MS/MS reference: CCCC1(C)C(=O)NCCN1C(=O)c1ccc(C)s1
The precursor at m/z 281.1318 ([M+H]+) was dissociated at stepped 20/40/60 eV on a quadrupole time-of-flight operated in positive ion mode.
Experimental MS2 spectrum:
strong (>30%): 125.006 [C6H5OS+] 168.048 [C8H10NOS+]
medium (5-30%): 97.011 [C5H5S+] 253.138 [C13H21N2OS+]
weak (<5%): 86.097 [C5H12N+] 170.045 281.132 [C14H21N2O2S+]
Ion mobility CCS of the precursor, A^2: 162.2
